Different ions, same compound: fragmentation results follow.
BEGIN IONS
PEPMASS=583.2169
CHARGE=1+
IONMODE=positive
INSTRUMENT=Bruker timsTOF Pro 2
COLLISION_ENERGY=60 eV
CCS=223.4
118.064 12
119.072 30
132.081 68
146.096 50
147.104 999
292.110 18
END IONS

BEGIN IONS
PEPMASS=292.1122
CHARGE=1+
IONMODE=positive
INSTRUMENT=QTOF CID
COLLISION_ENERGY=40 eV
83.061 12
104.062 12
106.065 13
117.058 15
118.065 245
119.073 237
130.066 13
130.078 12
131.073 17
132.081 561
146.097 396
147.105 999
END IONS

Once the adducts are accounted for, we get 291.1048 from 583.2169 as [2M+H]+, 291.1049 from 292.1122 as [M+H]+.
- Proposed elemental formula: C14H17N3O2S
- Key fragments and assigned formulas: from the [2M+H]+ precursor, 147.104 C10H13N+, 146.096 C10H12N+, 132.081 C9H10N+
- Give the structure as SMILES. c1(S(=O)(=O)N2CCCCc3ccccc32)cn(C)cn1
